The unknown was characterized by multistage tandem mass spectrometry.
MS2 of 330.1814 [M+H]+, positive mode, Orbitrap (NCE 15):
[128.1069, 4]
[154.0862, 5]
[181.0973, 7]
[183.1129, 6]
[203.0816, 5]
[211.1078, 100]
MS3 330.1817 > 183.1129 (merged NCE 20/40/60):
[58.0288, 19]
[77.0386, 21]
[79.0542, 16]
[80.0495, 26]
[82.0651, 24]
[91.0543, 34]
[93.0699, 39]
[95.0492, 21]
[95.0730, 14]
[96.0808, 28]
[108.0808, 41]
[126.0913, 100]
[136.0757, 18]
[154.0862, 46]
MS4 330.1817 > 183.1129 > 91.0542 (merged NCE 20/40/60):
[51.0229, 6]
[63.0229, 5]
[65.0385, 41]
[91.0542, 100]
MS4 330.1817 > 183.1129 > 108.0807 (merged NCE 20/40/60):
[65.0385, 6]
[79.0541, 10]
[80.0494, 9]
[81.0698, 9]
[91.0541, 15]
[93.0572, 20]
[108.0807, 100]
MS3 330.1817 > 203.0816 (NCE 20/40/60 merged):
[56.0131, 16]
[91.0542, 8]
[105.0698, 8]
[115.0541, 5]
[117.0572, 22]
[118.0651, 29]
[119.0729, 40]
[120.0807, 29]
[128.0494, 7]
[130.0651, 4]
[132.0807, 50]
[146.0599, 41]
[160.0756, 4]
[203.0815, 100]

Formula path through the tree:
C18H24N3O3+ -(C9H9NO)-> C9H15N2O2+ -(C2H8N2O2)-> C7H7+
C18H24N3O3+ -(C9H9NO)-> C9H15N2O2+ -(C2H5NO2)-> C7H10N+
C18H24N3O3+ -(C7H13NO)-> C11H11N2O2+
1. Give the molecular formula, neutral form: C18H23N3O3
2. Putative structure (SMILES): O=C(NCC(=O)N1CCc2ccccc21)N1CCC2(CCO2)CC1
